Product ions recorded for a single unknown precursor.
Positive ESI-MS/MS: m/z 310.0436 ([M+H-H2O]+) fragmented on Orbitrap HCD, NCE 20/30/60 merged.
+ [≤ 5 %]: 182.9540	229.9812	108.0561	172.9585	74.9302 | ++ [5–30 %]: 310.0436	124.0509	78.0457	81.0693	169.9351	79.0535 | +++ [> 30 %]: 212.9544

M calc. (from [M+H-H2O]+): 310.0436 + 17.0033 = 327.0469 Da
Elemental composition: C14H18BrNO3, -0.4 ppm, RDBE 6.
The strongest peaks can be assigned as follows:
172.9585 C6H6BrO+, loss of C8H11NO
169.9351 C6H3BrO+, loss of C8H14NO
124.0509 C7H8O2+, loss of C7H9BrN
108.0561 C7H8O+, loss of C7H9BrNO
81.0693 C6H9+, loss of C8H8BrNO2
79.0535 C6H7+, loss of C8H10BrNO2
78.0457 C6H6+, loss of C8H11BrNO2
Product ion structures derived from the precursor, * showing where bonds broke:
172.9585 *Oc1ccc(Br)c(*)c1
169.9351 *Oc1ccc(Br)c(*)c1
108.0561 *c1ccc(OC)cc1*
81.0693 *CC1(*)CCCC1
The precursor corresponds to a C14H18BrNO3 species with structure C1(O)(CNC(=O)c2cc(OC)ccc2Br)CCCC1.
